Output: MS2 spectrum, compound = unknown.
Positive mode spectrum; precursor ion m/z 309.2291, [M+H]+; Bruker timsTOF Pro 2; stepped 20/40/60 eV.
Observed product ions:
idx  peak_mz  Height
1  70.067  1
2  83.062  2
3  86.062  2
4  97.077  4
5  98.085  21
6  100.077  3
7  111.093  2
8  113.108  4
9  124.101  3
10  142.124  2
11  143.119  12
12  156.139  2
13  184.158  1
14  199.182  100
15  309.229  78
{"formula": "C16H28N4O2", "rdbe": "5", "name": "1-{4-[(5-cyclopropyl-1,3,4-oxadiazol-2-yl)methyl]piperazin-1-yl}-3,3-dimethylbutan-2-ol", "smiles": "CC(C)(C)C(O)CN1CCN(Cc2nnc(C3CC3)o2)CC1"}
